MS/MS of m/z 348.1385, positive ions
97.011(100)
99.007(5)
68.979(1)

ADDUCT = [M+H]+
CANDIDATE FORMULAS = C25H17NO (+0.6 ppm), C17H21N3O3S (+2.5 ppm), C11H23F2N3O5S (-4.1 ppm), C12H22ClN7OS (+4.9 ppm), C18H22NO4P (+7.4 ppm); 73 CHNOPSFCl formulas within 10 ppm
FORMULA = C17H21N3O3S
SMILES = CN(CCC(=O)NC(N)=O)Cc1ccc(OCc2cccs2)cc1
NAME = {3-[methyl({4-[(thiophen-2-yl)methoxy]phenyl}methyl)amino]propanoyl}urea
INSTRUMENT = Bruker timsTOF Pro 2
COLLISION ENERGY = 60 eV
CCS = 176.0
